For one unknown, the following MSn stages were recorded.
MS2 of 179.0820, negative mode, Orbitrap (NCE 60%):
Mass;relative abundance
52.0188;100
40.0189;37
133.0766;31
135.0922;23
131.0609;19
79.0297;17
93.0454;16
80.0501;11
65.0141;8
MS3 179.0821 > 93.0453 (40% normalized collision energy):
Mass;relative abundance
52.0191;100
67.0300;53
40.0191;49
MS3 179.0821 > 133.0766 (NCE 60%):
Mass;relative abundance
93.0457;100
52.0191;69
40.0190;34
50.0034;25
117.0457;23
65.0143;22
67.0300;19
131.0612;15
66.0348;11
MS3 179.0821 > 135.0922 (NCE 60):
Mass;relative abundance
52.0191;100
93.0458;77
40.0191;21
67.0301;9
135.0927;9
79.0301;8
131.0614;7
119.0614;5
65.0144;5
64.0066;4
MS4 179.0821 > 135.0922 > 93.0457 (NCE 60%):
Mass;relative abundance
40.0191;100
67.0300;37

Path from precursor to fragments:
C9H11N2O2- -(C4H6O2)-> C5H5N2-
C9H11N2O2- -(CH2O2)-> C8H9N2-
C9H11N2O2- -(CO2)-> C8H11N2- -(C3H6)-> C5H5N2-
- Identify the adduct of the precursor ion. [M-H]-
- Elemental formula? C9H12N2O2
- Predicted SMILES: CC1CCc2[nH]nc(C(=O)O)c2C1
